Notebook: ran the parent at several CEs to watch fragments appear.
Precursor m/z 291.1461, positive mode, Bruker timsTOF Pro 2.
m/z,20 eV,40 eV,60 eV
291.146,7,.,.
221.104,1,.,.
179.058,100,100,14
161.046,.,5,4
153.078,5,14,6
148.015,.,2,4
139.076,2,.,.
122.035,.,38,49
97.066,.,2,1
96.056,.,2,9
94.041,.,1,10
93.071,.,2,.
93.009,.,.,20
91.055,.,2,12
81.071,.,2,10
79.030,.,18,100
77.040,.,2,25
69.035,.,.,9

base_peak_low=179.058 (C7H7N4O2+); base_peak_high=79.030 (C4H3N2+)
What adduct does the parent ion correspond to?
[M+H]+
Q: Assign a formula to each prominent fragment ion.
179.058 C7H7N4O2+; 153.078 C6H9N4O+; 122.035 C5H4N3O+; 91.055 C7H7+; 81.071 C6H9+; 79.030 C4H3N2+; 77.040 C6H5+
Candidate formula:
C14H18N4O3
What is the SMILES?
CNC(=O)c1ccc(NC(=O)C2CCOC2C2CC2)nn1
